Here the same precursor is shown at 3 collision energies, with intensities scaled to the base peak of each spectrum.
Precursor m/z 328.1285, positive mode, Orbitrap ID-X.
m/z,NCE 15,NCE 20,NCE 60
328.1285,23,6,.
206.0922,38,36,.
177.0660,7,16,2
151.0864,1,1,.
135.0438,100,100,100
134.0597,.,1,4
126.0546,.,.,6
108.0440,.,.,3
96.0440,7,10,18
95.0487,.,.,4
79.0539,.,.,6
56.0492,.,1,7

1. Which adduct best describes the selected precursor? [M+H]+
2. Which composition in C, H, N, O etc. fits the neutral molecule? C17H17N3O4
3. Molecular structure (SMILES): O=C(NCc1ccc2c(c1)OCO2)N1CC(Oc2cccnc2)C1
